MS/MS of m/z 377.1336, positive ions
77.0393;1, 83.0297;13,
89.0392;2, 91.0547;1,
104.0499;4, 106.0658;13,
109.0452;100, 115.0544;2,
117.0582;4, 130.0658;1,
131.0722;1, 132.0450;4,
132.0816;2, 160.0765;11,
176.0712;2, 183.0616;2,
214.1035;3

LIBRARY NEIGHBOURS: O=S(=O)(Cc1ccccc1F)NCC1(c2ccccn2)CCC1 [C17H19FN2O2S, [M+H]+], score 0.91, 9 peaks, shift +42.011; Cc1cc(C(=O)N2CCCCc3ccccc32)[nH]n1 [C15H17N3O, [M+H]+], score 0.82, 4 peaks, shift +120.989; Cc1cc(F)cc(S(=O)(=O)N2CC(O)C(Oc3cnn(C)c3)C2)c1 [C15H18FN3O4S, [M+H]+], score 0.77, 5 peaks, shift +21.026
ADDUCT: [M+H]+
CANDIDATE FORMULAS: C19H21FN2O3S (+1.7 ppm), C16H25FN2O3S2 (-7.3 ppm), C10H20F3N6O4P (+7.3 ppm); 130 CHNOPSFCl formulas within 10 ppm
FORMULA: C19H21FN2O3S
RDBE: 10
GROUPS: lactam; sulfonamide; benzene ring; aryl fluoride
SMILES: CCN(Cc1cccc(F)c1)S(=O)(=O)c1ccc(N2CCCC2=O)cc1
INSTRUMENT: Bruker timsTOF Pro 2
COLLISION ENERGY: 60 eV
CCS: 181.5
